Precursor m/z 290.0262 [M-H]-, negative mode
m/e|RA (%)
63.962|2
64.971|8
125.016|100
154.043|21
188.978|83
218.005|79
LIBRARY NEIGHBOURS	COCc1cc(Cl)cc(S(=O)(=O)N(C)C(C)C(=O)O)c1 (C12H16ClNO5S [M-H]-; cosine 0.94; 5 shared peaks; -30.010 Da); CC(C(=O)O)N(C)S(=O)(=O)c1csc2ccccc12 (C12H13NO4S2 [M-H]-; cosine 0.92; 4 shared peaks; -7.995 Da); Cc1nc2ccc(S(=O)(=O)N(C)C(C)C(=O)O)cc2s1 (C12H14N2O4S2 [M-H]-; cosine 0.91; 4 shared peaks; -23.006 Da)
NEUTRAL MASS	291.0332
FORMULA	C11H14ClNO4S
SMILES	Cc1ccc(Cl)cc1S(=O)(=O)N(C)C(C)C(=O)O
NAME	(2S)-2-(N-methyl-5-chloro-2-methylbenzenesulfonamido)propanoic acid
INSTRUMENT	Bruker timsTOF Pro 2
COLLISION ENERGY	40 eV
CCS	160.9
